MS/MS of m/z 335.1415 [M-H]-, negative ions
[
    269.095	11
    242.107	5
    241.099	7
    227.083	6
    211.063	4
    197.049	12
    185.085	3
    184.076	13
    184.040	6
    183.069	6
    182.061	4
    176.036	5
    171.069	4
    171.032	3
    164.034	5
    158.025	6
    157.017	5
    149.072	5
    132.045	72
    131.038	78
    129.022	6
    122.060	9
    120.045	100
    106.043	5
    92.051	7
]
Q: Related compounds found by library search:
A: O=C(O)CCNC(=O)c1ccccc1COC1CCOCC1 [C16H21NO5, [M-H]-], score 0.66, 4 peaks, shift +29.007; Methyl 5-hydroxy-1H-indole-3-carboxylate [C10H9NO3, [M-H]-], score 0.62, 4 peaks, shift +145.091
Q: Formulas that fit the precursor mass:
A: C17H21FN2O4 (+0.7 ppm), C18H17FN6 (-3.3 ppm), C15H26FO5P (-4.2 ppm); 50 CHNOPSFCl formulas within 10 ppm
Q: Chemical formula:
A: C17H21FN2O4
Q: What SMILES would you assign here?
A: CCOC(=O)c1cc(NC(=O)C2CCN(C)C(=O)C2)c(F)cc1C
Q: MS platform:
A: Bruker timsTOF Pro 2
Q: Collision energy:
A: 60 eV
Q: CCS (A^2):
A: 186.3
